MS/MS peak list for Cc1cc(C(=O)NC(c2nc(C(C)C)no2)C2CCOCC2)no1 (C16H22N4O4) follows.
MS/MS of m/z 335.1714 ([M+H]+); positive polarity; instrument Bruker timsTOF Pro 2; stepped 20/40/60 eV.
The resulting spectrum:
- High (> 30 %): 97.065 [C6H9O+]	110.024 [C5H4NO2+]	193.098 [C10H13N2O2+]	223.108 [C11H15N2O3+]	335.171 [C16H23N4O4+]
- Mid (5–30 %): 67.054 [C5H7+]	69.070 [C5H9+]	77.039 [C6H5+]	79.054 [C6H7+]	112.076 [C6H10NO+]	127.050 [C5H7N2O2+]	149.071 [C8H9N2O+]	151.087 [C8H11N2O+]	179.118 [C10H15N2O+]	205.097 [C11H13N2O2+]	209.129 [C11H17N2O2+]
